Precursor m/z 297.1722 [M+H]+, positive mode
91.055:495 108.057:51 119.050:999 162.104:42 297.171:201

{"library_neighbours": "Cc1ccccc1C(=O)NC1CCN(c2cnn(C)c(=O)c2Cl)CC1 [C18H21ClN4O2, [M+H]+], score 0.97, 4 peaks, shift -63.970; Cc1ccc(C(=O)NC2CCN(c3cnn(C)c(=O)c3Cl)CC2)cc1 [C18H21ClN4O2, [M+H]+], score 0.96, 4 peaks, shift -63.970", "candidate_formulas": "C14H21FN4O2 (+0.2 ppm), C17H20N4O (+4.1 ppm), C12H26FN2O3P (-5.3 ppm); 20 CHNOPSFCl formulas within 10 ppm", "formula": "C17H20N4O", "fragments": "119.050 C8H7O+; 108.057 C5H6N3+; 91.055 C7H7+", "smiles": "Cc1ccccc1C(=O)NC1CCN(c2cnccn2)CC1", "instrument": "Bruker timsTOF Pro 2", "collision_energy": "20/40/60 eV combined", "ccs": "170.5"}
